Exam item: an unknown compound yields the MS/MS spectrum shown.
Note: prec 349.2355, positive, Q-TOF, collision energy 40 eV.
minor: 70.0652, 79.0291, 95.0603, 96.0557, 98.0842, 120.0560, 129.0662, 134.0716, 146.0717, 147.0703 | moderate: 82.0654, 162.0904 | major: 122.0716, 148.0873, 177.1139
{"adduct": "[M+H]+", "formula": "C17H28N6O2", "smiles": "CN(CC(=O)NC(C)(C)C)C(=O)CN1CCN(c2cnccn2)CC1"}
